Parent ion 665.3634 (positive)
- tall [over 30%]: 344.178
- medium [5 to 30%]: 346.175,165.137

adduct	[2M+Na]+
formula	C17H27N3OS
precursor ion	C34H54N6NaO2S2+
groups	tertiary amine, urea, thioether, benzene ring, pyrrolidine
smiles	C1(CN(C)CC)CCN(C(=O)NCc2ccc(SC)cc2)C1
instrument	Bruker timsTOF Pro 2
collision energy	20/40/60 eV combined
ccs	260.0
